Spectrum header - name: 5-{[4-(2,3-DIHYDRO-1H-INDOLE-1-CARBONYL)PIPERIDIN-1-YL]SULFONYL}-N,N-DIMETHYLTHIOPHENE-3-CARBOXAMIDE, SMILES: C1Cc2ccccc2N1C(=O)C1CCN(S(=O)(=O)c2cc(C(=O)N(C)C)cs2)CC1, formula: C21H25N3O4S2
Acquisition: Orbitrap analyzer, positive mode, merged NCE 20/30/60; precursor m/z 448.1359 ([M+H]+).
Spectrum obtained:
big peaks at m/z 301.067, 329.062, 448.135, 217.994.
mid-size peaks at m/z 82.065, 120.081, 247.020, 293.095.
